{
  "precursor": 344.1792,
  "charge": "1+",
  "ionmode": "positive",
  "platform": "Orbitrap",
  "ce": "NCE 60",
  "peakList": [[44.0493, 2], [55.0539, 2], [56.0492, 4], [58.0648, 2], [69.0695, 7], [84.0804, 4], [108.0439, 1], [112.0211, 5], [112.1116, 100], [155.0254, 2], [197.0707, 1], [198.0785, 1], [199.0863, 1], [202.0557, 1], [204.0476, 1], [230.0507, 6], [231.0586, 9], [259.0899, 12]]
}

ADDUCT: [M+H]+
NEUTRAL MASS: 343.1718
PRECURSOR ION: C19H26N3OS+
FRAGMENTS: 259.0899 C14H15N2OS+; 231.0586 C12H11N2OS+; 230.0507 C12H10N2OS+; 112.1116 C7H14N+; 69.0695 C5H9+
NEUTRAL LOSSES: C5H11N (piperidine) to 259.0899
DIAGNOSTIC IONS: 84.0804 = tetrahydropyridinium (piperidine type)
FORMULA: C19H25N3OS
RDBE: 9
GROUPS: tertiary amine; thioether; benzene ring; piperidine
SMILES: CCOc1ccc(-c2ccc(SCCN3CCCCC3)nn2)cc1
